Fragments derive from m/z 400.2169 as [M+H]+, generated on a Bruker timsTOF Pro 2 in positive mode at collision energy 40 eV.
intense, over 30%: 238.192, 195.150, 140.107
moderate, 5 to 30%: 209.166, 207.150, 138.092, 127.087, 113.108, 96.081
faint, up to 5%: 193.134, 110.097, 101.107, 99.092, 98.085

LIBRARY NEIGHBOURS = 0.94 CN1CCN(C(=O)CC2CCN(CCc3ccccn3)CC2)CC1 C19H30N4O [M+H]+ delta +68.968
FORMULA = C21H29N5OS
PRECURSOR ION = C21H30N5OS+
FRAGMENTS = 238.192 C13H24N3O+; 195.150 C11H19N2O+; 140.107 C8H14NO+
GROUPS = amide; tertiary amine; benzene ring; piperidine; piperazine
SMILES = c1ccc(-c2nnc(CN3CCC(CC(=O)N4CCN(C)CC4)CC3)s2)cc1
